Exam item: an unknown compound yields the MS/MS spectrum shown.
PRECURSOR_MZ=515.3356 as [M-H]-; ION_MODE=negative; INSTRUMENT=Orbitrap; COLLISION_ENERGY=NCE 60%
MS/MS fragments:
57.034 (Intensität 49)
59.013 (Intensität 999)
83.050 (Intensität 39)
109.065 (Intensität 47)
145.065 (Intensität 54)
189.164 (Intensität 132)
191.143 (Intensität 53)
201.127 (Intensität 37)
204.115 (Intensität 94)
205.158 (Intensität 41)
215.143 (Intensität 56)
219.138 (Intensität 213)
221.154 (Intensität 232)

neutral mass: 516.3451
diagnostic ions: 59.013 = acetate or sugar cross-ring ion
formula: C31H48O6
rdbe: 8
np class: Terpenoids / Triterpenoids
groups: carboxylic acid; ester; alcohol; steroid-type tetracycle; prenyl
smiles: CC(=O)OC1CC2(C)C(CC(O)C3C4(C)CCC(O)C(C)C4CCC32C)C1=C(CCC=C(C)C)C(=O)O
name: fusidic acid
